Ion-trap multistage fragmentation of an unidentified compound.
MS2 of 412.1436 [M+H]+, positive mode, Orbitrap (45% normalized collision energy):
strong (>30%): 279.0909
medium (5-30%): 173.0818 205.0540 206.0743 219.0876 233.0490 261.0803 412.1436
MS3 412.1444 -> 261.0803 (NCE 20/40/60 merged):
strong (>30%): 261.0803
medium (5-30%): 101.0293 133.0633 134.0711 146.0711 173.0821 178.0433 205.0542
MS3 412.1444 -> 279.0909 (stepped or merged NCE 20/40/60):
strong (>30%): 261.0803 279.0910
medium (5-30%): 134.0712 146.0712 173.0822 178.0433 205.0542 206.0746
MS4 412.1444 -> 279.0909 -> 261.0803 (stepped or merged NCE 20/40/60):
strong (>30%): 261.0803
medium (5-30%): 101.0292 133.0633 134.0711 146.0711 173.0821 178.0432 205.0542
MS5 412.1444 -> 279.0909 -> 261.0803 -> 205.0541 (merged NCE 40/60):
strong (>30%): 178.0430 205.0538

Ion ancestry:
C20H22N5O3S+ -(C8H9NO2)-> C12H13N4OS+
1. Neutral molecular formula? C20H21N5O3S
2. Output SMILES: Cc1cn2nc(C(=O)Nc3ccc4c(c3)OCCO4)cc2c(N2CCSCC2)n1
3. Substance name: N-(2,3-dihydro-1,4-benzodioxin-6-yl)-6-methyl-4-(thiomorpholin-4-yl)pyrazolo[1,5-a]pyrazine-2-carboxamide
